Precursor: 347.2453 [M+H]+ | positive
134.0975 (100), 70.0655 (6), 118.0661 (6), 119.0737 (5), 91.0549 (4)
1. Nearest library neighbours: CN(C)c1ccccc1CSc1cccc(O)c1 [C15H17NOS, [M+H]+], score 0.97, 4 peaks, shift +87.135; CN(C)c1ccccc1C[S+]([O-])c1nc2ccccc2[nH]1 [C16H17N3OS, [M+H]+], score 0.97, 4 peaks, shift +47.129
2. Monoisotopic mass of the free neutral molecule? 346.2369
3. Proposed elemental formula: C19H30N4O2
4. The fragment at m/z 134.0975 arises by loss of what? C10H19N3O2
5. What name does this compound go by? (2S)-N2-{[2-(dimethylamino)phenyl]methyl}-N2-methyl-N1-(propan-2-yl)pyrrolidine-1,2-dicarboxamide
6. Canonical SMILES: CC(C)NC(=O)N1CCCC1C(=O)N(C)Cc1ccccc1N(C)C
7. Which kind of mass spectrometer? Bruker timsTOF Pro 2
8. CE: 40 eV
9. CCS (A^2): 182.8
